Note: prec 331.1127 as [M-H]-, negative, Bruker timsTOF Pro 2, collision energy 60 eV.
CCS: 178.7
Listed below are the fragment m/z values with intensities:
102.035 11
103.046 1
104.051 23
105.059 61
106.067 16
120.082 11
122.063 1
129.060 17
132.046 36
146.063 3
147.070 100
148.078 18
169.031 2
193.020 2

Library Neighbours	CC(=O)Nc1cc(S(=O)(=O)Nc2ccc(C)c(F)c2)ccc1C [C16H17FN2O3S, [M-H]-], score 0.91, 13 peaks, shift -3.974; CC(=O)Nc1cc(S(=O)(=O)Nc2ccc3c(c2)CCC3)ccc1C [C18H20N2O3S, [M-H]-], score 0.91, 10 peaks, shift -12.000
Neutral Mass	332.1195
Candidate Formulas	C17H20N2O3S (+1.5 ppm), C12H15F3N6O2 (-2.7 ppm), C16H25ClO3S (-4.0 ppm), C19H18F2O3 (-7.3 ppm); 71 CHNOPSFCl formulas within 10 ppm
Formula	C17H20N2O3S
Smiles	CC(=O)Nc1cc(S(=O)(=O)Nc2ccc(C)cc2C)ccc1C
